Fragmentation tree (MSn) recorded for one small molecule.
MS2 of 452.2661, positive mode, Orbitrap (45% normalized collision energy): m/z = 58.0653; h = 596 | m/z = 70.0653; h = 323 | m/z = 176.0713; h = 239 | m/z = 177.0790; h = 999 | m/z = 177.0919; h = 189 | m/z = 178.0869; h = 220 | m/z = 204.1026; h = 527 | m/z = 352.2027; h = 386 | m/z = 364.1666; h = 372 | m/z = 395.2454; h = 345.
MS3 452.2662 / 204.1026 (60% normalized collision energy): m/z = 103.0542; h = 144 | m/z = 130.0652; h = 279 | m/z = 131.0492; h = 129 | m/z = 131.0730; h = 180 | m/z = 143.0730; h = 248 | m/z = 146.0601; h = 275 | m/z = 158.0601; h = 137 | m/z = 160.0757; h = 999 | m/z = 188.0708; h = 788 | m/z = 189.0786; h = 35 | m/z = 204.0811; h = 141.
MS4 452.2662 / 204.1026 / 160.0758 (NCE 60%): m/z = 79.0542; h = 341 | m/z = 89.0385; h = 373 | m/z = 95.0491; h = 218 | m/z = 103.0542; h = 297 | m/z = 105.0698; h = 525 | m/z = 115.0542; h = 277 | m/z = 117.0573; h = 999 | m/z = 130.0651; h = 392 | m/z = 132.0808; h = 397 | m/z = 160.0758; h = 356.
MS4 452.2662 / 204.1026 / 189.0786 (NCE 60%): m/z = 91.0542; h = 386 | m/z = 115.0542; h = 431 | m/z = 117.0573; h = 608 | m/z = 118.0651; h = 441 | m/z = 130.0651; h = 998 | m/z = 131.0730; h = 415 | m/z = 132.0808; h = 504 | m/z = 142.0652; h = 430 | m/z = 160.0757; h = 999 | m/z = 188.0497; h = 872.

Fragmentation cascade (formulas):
C25H34N5O3+, minus C13H20N4O gives C12H14NO2+, minus C2H4O gives C10H10NO+
C25H34N5O3+, minus C13H20N4O gives C12H14NO2+, minus CH3 gives C11H11NO2+
Adduct	[M+H]+
Formula	C25H33N5O3
Smiles	CNC(=O)N1N=C(c2ccc(N3CCN(C)CC3)cc2)c2cc(OC)c(OC)cc2CC1C
Name	(rac)-BAY1238097
